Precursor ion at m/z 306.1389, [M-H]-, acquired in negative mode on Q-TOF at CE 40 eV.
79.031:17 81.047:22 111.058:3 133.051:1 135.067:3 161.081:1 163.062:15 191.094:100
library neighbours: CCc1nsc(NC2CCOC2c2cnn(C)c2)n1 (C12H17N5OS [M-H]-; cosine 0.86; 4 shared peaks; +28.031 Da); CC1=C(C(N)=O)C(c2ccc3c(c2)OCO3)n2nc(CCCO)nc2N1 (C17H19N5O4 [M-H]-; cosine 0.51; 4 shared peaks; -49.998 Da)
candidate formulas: C14H21N5OS (-1.6 ppm), C9H21F4N5S (+2.6 ppm), C14H18FN5O2 (+5.6 ppm), C13H26ClN3OS (-7.6 ppm); 25 CHNOPSFCl formulas within 10 ppm
formula: C14H21N5OS
groups: imidazole
smiles: Cn1ccnc1C1OCCC1Nc1nc(C(C)(C)C)ns1
